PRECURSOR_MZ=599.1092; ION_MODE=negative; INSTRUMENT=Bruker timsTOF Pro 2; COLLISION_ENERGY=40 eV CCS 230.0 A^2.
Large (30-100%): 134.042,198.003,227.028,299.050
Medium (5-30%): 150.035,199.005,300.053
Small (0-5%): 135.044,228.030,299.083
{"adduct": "[2M-H]-", "formula": "C12H13FN2O4S", "smiles": "O=S(=O)(c1c(C)cc(F)cc1C#N)N(C)C(C)C(=O)O", "name": "2-(N-methyl-2-cyano-4-fluoro-6-methylbenzenesulfonamido)propanoic acid"}
